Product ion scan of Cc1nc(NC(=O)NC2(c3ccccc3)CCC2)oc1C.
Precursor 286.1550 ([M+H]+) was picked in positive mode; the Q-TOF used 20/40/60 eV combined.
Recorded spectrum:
91.055	0.37 [C7H7+]
103.055	0.36 [C8H7+]
113.072	1.00 [C5H9N2O+]
116.063	0.07 [C9H8+]
129.071	0.06 [C10H9+]
131.086	0.91 [C10H11+]
156.077	0.33 [C6H10N3O2+]
Collision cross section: 167.3
